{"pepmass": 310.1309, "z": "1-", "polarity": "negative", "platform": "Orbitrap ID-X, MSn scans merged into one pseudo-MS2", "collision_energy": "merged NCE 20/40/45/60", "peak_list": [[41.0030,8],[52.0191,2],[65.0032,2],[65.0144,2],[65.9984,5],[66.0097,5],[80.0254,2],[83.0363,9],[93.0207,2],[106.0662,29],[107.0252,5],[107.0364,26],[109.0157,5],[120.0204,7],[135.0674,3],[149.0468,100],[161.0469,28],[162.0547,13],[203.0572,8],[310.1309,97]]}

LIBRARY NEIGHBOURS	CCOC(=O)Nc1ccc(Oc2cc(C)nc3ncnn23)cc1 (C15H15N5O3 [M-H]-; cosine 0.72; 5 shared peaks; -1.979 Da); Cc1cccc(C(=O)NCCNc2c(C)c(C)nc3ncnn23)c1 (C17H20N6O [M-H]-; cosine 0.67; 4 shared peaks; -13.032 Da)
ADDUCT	[M-H]-
NEUTRAL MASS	311.1382
CANDIDATE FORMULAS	C16H17N5O2 (-0.2 ppm), C8H18F5N5O2 (+0.4 ppm), C13H21ClF3N3 (+1.8 ppm), C11H20F3N5S (-3.1 ppm), C11H17F4N5O (+4.0 ppm); 14 CHNOPSFCl formulas within 5 ppm
FORMULA	C16H17N5O2
FRAGMENTS	162.0547 C7H6N4O-, 161.0469 C7H5N4O-, 149.0468 C6H5N4O-, 107.0364 C4H3N4-, 106.0662 C7H8N-
RDBE	11
SMILES	Cc1ccc(NC(=O)CCc2c(C)nc3nc[nH]n3c2=O)cc1
